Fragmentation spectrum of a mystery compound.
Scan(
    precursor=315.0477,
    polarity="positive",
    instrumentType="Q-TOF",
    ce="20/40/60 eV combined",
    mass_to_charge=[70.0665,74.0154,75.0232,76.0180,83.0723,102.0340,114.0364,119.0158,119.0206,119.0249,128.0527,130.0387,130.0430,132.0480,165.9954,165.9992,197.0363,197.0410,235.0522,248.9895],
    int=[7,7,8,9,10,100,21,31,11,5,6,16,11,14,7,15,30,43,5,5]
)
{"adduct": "[M+H]+", "formula": "C12H14N2O4S2", "smiles": "CN(C1CCS(=O)(=O)C1)S(=O)(=O)c1cccc(C#N)c1"}
